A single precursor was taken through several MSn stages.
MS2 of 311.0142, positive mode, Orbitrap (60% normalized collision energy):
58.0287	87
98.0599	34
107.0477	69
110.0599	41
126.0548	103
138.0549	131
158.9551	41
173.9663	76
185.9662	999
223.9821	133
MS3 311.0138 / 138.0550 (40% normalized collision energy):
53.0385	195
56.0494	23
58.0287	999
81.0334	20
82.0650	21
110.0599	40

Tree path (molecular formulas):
C11H12BrN4O2+, minus C4H4BrN3 gives C7H8NO2+
Ionization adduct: [M+H]+
Chemical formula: C11H11BrN4O2
Structure, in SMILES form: CN1C(=O)C2CN(c3ncc(Br)cn3)CC2C1=O
